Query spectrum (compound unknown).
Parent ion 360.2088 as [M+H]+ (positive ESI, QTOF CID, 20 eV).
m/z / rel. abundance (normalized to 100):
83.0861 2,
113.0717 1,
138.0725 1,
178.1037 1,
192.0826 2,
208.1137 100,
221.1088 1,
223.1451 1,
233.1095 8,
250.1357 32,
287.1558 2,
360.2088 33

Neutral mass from [M+H]+: 360.2088 - 1.0073 = 359.2015 Da.
At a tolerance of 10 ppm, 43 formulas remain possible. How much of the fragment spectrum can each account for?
C13H26FN9S -0.2 ppm, 99%
C20H26FN3O2 +1.7 ppm, 100%
C10H27F2N9OS -3.4 ppm, 100%
C12H25N9O4 -4.0 ppm, 100%
Same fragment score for C20H26FN3O2 and C12H25N9O4; reported formula C20H26FN3O2 (error +1.7 ppm, RDBE 9).
Explaining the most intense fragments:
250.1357 C13H17FN3O+, loss of C7H10O
208.1137 C12H15FNO+, loss of C8H12N2O
Structural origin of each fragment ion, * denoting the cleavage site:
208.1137 *CN1CCOC(c2ccc(F)c(C)c2)C1
The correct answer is 4-[(5-cyclohexyl-1,2,4-oxadiazol-3-yl)methyl]-2-(4-fluoro-3-methylphenyl)morpholine, C20H26FN3O2, SMILES Cc1cc(C2CN(Cc3noc(C4CCCCC4)n3)CCO2)ccc1F.
